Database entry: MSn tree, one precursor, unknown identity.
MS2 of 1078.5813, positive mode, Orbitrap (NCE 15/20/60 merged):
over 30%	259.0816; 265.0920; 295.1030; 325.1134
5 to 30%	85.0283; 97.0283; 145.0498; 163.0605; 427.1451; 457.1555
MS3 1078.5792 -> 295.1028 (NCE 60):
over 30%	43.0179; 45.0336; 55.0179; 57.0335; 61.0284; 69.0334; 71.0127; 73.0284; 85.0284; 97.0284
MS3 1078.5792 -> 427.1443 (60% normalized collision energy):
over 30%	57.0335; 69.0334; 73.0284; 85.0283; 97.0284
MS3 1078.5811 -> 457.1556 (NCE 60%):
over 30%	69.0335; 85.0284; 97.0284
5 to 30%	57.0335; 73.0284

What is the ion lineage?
C52H88NO22+ -(C41H69NO13)-> C11H19O9+
Question: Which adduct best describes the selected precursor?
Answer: [M+NH4]+
Question: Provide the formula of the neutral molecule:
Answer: C52H84O22
Question: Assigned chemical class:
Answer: Lipids and lipid-like molecules > Prenol lipids > Terpene glycosides
Question: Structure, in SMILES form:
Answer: CC1(C)CCC2(C(=O)O)C(O)CC3(C)C(=CCC4C5(C)CCC(OC6OC(COC7OCC(O)C(O)C7OC7OCC(O)C(O)C7O)C(O)C(O)C6OC6OC(CO)C(O)C(O)C6O)C(C)(C)C5CCC43C)C2C1
Question: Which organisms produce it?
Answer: Pithecellobium dulce, Albizia inundata
